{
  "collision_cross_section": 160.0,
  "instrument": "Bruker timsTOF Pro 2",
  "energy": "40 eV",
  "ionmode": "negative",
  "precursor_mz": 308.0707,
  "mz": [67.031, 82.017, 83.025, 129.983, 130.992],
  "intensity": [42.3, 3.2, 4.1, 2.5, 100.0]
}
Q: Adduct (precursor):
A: [M-H]-
Q: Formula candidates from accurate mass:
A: C11H17FNO6P (+0.7 ppm), C13H15N3O4S (-1.1 ppm), C14H8FN7O (+1.7 ppm), C8H15F4N3O3S (+3.1 ppm), C9H18ClF2NO6 (-3.5 ppm); 58 CHNOPSFCl formulas within 10 ppm
Q: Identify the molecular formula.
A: C13H15N3O4S
Q: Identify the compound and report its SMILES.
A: CC(C)(C(=O)O)c1ccc(NS(=O)(=O)c2cnc[nH]2)cc1
